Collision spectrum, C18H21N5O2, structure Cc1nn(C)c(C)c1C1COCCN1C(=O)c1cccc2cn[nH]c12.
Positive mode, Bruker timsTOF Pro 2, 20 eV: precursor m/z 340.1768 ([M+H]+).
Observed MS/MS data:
- tall (above 30% of base peak): 188.0825 [C10H10N3O+]
- medium (5-30%): 340.1771 [C18H22N5O2+]; 153.1028 [C8H13N2O+]; 145.0402 [C8H5N2O+]
- short (below 5%): 230.0930 [C12H12N3O2+]
